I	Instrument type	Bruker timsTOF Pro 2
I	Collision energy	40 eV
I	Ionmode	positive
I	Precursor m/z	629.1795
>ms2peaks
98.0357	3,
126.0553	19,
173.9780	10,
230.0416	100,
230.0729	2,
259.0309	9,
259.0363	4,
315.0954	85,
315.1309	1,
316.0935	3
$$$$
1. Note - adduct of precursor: [2M+H]+
2. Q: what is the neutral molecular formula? C12H18N4O2S2
3. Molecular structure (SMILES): CC(C)(C)Nc1nnc(SCC(=O)N2CCCC2=O)s1
